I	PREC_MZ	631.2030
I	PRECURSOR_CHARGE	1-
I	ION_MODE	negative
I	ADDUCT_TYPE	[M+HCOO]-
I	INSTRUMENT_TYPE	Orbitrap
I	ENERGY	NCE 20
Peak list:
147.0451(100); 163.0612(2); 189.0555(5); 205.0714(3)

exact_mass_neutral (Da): 586.2050
What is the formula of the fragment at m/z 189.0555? C11H9O3-
For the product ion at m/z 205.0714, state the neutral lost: C23H22O8
Composition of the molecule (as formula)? C30H34O12
Compute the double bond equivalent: 14
Any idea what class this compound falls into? Phenylpropanoids and polyketides > Cinnamic acids and derivatives > Cinnamic acid esters
Structure, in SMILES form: CC1OC(OCC2OC(OC(=O)C=Cc3ccccc3)C(O)C(O)C2O)C(O)C(OC(=O)C=Cc2ccccc2)C1O
